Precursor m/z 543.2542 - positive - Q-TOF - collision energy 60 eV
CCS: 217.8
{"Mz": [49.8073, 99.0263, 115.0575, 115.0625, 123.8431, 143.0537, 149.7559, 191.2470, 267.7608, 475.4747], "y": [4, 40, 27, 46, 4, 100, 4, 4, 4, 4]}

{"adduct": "[2M+H]+", "formula": "C13H21NO3S", "fragments": "143.0537 C7H11OS+; 115.0625 C5H9NO2+; 99.0263 C5H7S+", "groups": "carboxylic acid; amide; thioether; piperidine", "smiles": "C1CC(CC(=O)N2CCCCC2C(=O)O)CCS1"}
